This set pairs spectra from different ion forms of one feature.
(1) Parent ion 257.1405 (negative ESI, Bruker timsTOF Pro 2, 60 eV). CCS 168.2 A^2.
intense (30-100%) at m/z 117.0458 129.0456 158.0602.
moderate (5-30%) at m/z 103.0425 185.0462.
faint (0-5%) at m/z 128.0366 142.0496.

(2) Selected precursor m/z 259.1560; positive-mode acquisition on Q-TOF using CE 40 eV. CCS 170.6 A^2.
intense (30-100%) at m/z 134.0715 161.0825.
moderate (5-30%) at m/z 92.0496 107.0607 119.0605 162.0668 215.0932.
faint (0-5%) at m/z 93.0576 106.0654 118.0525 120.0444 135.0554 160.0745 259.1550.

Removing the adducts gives 258.1478 from 257.1405 as [M-H]-, 258.1487 from 259.1560 as [M+H]+.
formula: C14H18N4O
fragments: from the [M+H]+ precursor, 215.0932 C11H11N4O+, 161.0825 C8H9N4+, 160.0745 C10H10NO+, 92.0496 C6H6N+
smiles: CCC(CC)C(=O)Nc1ccc(-c2nnc[nH]2)cc1
